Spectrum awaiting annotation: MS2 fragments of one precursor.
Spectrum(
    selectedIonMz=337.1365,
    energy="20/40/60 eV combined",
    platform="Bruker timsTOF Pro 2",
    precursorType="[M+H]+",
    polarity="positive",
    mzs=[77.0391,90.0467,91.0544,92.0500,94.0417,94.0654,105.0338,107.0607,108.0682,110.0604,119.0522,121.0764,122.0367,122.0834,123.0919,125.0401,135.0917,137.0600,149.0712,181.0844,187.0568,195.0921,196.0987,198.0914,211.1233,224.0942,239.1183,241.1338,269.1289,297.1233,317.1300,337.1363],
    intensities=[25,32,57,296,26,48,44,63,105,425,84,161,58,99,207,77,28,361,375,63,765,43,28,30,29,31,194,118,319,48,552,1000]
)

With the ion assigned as [M+H]+, the free molecule has mass 337.1365 - 1.0073 = 336.1292.
10 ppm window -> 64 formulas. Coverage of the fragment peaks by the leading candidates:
C10H18F2N8OS 0.0 ppm, 100%
C17H18F2N2O3 +2.0 ppm, 99%
C13H17FN8S +3.4 ppm, 98%
C11H19F2N6O2P +5.1 ppm, 100%
C20H17FN2O2 +5.4 ppm, 98%
Explained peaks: C17H18F2N2O3 ties C10H18F2N8OS. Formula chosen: C17H18F2N2O3 (+2.0 ppm, RDBE 9).
Given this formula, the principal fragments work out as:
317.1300 C17H18FN2O3+, loss of hydrogen fluoride (FH)
269.1289 C16H17N2O2+, loss of CH2F2O
187.0568 C9H9F2O2+, loss of C8H10N2O
149.0712 C8H9N2O+, loss of C9H10F2O2
137.0600 C8H9O2+, loss of C9H10F2N2O
The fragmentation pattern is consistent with COc1ccc(CC(=O)N(C)c2cccnc2C)cc1OC(F)F, formula C17H18F2N2O3.
